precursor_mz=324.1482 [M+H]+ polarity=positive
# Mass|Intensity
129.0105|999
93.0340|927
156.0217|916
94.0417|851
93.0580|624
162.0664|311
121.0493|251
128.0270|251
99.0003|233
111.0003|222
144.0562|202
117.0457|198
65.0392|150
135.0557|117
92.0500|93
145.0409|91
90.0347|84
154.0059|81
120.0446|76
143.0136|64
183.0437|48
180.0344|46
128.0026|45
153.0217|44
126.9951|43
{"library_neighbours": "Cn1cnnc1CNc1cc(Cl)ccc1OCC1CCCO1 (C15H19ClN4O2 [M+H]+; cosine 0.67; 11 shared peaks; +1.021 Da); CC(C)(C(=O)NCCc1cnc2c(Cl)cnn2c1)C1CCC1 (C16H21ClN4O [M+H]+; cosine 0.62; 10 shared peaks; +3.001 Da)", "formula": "C16H22ClN3O2", "precursor_ion": "C16H23ClN3O2+", "fragments": "156.0217 C7H7ClNO+; 135.0557 C7H7N2O+; 129.0105 C6H6ClO+; 128.0270 C6H7ClN+; 111.0003 C6H4Cl+; 99.0003 C5H4Cl+; 93.0340 C6H5O+; 92.0500 C6H6N+", "smiles": "CC(C)Oc1c(Cl)cccc1NCc1noc(C(C)(C)C)n1", "instrument": "Bruker timsTOF Pro 2", "collision_energy": "60 eV", "ccs": "180.4"}
